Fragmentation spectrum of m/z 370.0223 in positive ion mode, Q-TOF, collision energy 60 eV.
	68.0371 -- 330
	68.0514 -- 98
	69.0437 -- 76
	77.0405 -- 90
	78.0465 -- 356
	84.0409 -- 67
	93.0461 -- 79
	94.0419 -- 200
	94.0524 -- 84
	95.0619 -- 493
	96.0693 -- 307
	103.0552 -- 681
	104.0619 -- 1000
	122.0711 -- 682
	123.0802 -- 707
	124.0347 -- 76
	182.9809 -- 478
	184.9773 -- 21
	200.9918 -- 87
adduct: [M+H]+
neutral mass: 369.0147
formula: C14H16BrN3O2S
smiles: Cc1cc(S(=O)(=O)N2CCCc3n[nH]cc32)c(C)cc1Br
